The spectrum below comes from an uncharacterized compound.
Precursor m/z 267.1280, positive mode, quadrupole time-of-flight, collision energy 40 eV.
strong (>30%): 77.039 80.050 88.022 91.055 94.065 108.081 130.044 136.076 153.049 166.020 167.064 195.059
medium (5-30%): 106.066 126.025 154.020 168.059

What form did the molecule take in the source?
[M+H]+
So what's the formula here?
C12H18N4OS
Output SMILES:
CCc1nsc(NC2CCC(=O)NC2C2CC2)n1
